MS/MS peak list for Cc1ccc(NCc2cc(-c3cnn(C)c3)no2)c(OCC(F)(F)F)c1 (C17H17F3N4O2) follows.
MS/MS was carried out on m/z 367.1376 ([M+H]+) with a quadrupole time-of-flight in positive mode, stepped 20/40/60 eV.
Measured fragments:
77.039:5[C6H5+] 94.066:35[C6H8N+] 122.061:75 134.060:9[C8H8NO+] 162.067:4 205.072:100 218.079:20[C10H11F3NO+] 367.138:12[C17H18F3N4O2+]
Collision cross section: 188.5
